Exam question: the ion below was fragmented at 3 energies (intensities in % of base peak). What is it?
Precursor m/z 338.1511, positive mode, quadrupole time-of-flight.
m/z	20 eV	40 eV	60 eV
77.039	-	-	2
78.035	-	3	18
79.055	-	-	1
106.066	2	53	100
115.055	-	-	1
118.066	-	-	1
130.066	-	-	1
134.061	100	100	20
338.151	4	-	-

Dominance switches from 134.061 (C8H8NO+) to 106.066 (C7H8N+) across the collision energy range.
adduct: [M+H]+
fragments: 134.061 C8H8NO+; 106.066 C7H8N+; 78.035 C5H4N+
formula: C19H19N3O3
smiles: O=C(CCc1ccccn1)NC(Cc1c[nH]c2ccccc12)C(=O)O
name: 3-(1H-indol-3-yl)-2-[3-(pyridin-2-yl)propanamido]propanoic acid
